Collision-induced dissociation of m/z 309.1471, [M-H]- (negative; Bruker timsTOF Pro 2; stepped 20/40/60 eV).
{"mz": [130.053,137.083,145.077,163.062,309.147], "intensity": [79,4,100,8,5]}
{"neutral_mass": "310.1542", "formula": "C16H18N6O", "fragments": "163.062 C7H7N4O-; 145.077 C9H9N2-; 137.083 C6H9N4-; 130.053 C8H6N2-", "smiles": "Cn1ccc2ccc(NC(=O)NC3CCc4ncnn4C3)cc21", "name": "3-(1-methyl-1H-indol-6-yl)-1-{5H,6H,7H,8H-[1,2,4]triazolo[1,5-a]pyridin-6-yl}urea"}
